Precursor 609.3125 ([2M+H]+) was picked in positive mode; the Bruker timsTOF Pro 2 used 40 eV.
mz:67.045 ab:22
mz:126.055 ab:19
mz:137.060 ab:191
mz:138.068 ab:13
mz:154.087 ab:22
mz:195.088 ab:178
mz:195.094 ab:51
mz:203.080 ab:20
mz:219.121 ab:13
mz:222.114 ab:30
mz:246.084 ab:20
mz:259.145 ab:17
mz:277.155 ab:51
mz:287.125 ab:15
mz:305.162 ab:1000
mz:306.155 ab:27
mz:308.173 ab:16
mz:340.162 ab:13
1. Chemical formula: C15H20N4O3
2. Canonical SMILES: CCc1oc(C(=O)N2CCC(O)(Cn3ccnn3)C2)cc1C
